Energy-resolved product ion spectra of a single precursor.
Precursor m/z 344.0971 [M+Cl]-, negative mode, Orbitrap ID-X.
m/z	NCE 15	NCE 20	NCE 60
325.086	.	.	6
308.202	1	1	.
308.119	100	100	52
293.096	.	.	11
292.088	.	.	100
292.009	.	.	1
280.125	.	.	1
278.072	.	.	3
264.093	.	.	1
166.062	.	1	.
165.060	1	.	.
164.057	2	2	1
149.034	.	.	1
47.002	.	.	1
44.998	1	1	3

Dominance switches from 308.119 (C18H15FN3O-) to 292.088 (C17H11FN3O-) across the collision energy range.
Formula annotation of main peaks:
308.119 C18H15FN3O-, 293.096 C17H12FN3O-, 292.088 C17H11FN3O-
Top-ranked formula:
C18H16FN3O
Known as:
Pyridone 6
Can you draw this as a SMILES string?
CC(C)(C)c1nc2c3cc[nH]c(=O)c3c3cc(F)ccc3c2[nH]1
